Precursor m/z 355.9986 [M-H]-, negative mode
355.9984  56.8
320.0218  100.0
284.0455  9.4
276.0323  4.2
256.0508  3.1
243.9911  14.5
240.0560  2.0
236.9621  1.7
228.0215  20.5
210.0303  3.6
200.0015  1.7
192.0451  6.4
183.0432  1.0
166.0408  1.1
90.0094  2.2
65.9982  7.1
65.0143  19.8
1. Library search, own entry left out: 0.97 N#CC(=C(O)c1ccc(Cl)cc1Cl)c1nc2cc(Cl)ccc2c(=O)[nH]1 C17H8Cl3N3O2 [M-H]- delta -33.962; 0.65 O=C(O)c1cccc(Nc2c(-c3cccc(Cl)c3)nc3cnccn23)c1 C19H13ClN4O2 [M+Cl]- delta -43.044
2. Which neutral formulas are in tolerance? C9H6ClFN9O2P (+1.2 ppm), C10H14Cl2FN5S2 (+2.0 ppm), C17H9Cl2N3O2 (-3.7 ppm); 68 CHNOPSFCl formulas within 5 ppm
3. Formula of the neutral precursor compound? C17H9Cl2N3O2
4. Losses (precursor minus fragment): ClH (hydrogen chloride) to 320.0218
5. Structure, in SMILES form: N#CC(=C(O)c1ccc(Cl)cc1Cl)c1nc2ccccc2c(=O)[nH]1
6. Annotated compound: Ciliobrevin A
7. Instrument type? Orbitrap ID-X, MSn scans merged into one pseudo-MS2
8. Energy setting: stepped or merged NCE 20/30/40/60
